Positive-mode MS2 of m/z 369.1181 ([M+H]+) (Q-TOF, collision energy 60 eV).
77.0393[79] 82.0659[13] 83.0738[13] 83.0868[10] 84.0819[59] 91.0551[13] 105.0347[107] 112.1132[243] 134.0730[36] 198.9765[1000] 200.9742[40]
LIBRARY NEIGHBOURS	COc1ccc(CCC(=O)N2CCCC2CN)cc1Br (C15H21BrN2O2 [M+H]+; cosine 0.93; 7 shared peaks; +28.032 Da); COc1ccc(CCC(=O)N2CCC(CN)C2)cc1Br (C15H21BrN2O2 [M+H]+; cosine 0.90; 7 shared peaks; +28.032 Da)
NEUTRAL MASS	368.1099
FORMULA	C17H25BrN2O2
FRAGMENTS	198.9765 C8H8BrO+; 134.0730 C9H10O+; 112.1132 C7H14N+; 105.0347 C7H5O+; 84.0819 C5H10N+; 77.0393 C6H5+
SMILES	C1CCC(C(C)N)CN1C(=O)CCc1ccc(OC)c(Br)c1
